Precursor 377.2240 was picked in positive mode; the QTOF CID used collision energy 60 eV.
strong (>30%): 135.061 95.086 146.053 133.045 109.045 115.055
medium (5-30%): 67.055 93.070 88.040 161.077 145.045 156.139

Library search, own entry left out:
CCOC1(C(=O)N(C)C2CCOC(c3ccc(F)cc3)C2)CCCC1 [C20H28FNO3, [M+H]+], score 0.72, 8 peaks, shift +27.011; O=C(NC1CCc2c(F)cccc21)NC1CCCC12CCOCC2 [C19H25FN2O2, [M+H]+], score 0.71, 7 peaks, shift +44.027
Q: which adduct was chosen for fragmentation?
[M+H]+
Possible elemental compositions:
C21H29FN2O3 (+1.3 ppm), C19H31F3N2S (+1.9 ppm), C20H34ClFO3 (-3.5 ppm), C20H37ClO2S (-9.5 ppm), C17H33FN4S2 (+9.7 ppm); 44 CHNOPSFCl formulas within 10 ppm
What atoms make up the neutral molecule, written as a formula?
C21H29FN2O3
Give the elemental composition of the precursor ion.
C21H30FN2O3+
What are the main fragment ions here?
146.053 C10H7F+; 135.061 C9H8F+; 133.045 C9H6F+; 109.045 C7H6F+; 95.086 C7H11+
Going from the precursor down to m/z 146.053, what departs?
C11H23N2O3
What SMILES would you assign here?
O=C(NC1CCOC(c2ccc(F)cc2)C1)N1CCOCC2(CCCC2)C1
